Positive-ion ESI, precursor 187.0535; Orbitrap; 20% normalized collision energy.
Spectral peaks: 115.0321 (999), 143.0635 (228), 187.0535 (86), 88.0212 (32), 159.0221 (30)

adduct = [M+H]+
candidate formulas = C7H10N2O2S (-0.4 ppm), C5H4F2N6 (-1.8 ppm), C5H12FO4P (+2.7 ppm); 6 CHNOPSFCl formulas within 5 ppm
formula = C7H10N2O2S
fragments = 143.0635 C6H11N2S+; 115.0321 C4H7N2S+
class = Organoheterocyclic compounds > Azoles > Imidazoles
name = Carbimazole
smiles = CCOC(=O)n1ccn(C)c1=S
